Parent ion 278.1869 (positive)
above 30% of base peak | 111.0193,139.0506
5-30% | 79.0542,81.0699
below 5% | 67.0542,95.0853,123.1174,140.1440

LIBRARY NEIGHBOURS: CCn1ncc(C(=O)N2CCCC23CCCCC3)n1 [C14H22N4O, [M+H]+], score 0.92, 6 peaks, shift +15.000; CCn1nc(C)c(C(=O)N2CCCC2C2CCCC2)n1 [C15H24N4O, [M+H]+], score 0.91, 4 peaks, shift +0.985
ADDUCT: [M+H]+
NEUTRAL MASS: 277.1790
FORMULA: C15H23N3O2
PRECURSOR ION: C15H24N3O2+
FRAGMENTS: 139.0506 C6H7N2O2+; 111.0193 C4H3N2O2+; 81.0699 C6H9+
GROUPS: amide; pyrrolidine; pyrazole
SMILES: CCOc1cc(C(=O)N2CCCC23CCCCC3)n[nH]1
INSTRUMENT: Bruker timsTOF Pro 2
COLLISION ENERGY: 40 eV
CCS: 166.8
